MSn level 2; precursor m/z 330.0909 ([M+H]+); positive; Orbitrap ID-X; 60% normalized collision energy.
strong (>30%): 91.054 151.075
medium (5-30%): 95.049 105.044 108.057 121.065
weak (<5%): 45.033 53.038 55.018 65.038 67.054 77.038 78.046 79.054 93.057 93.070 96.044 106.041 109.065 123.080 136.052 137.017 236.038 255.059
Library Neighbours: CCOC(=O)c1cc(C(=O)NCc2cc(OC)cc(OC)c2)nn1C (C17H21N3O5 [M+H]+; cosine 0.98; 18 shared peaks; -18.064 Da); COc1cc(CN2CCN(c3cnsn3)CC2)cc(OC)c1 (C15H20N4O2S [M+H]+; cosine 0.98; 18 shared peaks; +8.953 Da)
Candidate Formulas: C8H17ClFN7O2S (-0.2 ppm), C16H15N3O3S (+0.6 ppm), C13H19ClF3NOS (+2.5 ppm), C19H11F4N (+2.6 ppm), C11H15F4N3O2S (+4.6 ppm); 37 CHNOPSFCl formulas within 5 ppm
Formula: C16H15N3O3S
Smiles: COc1cc(CSc2nc(=O)n3ccccc3n2)cc(OC)c1
